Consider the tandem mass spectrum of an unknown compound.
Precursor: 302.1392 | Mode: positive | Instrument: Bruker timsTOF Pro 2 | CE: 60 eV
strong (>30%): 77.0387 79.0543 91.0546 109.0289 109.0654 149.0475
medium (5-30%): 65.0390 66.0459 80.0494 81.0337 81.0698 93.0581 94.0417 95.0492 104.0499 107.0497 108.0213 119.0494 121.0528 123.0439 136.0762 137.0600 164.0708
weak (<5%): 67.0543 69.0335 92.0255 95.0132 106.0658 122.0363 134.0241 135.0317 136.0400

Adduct [M+H]+ -> M = 302.1392 - 1.0073 = 301.1319 Da
The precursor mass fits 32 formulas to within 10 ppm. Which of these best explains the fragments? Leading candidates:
C10H19N7O2S -0.6 ppm, 100%
C17H19NO4 +1.7 ppm, 100%
C14H20FNO5 -2.1 ppm, 100%
C12H20ClN5O2 +4.6 ppm, 100%
C11H20N5O3P +5.1 ppm, 100%
Coverage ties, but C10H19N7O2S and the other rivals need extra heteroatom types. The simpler C17H19NO4 is right (+1.7 ppm; RDBE 9).
Top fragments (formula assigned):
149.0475 C8H7NO2+, loss of C9H13O2
137.0600 C8H9O2+, loss of C9H11NO2
121.0528 C7H7NO+, loss of C10H13O3
109.0654 C7H9O+, loss of C10H11NO3
109.0289 C6H5O2+, loss of C11H15NO2
91.0546 C7H7+, loss of C10H13NO4
81.0698 C6H9+, loss of C11H11NO4
79.0543 C6H7+, loss of C11H13NO4
77.0387 C6H5+, loss of C11H15NO4; phenyl
These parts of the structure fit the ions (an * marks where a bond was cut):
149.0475 *Oc1ccc2c(c1)N(*)CCO2
137.0600 *C(=O)c1occc1C(C)C
109.0654 *c1occc1C(C)C
Annotated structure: 6-methoxy-4-[3-(propan-2-yl)furan-2-carbonyl]-3,4-dihydro-2H-1,4-benzoxazine (C17H19NO4), COc1ccc2c(c1)N(C(=O)c1occc1C(C)C)CCO2
